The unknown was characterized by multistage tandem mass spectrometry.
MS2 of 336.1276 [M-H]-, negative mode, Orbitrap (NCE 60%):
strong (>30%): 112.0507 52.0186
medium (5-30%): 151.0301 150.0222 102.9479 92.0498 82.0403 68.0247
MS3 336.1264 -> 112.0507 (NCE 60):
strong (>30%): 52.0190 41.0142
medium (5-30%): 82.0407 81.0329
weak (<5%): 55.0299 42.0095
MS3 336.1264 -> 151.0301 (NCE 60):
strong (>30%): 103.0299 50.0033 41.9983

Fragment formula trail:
C15H16F2N5O2- -(C11H10F2N2O)-> C4H6N3O-
FORMULA: C15H17F2N5O2
SMILES: COCc1cn(C2CCN(C(=O)Nc3c(F)cccc3F)C2)nn1
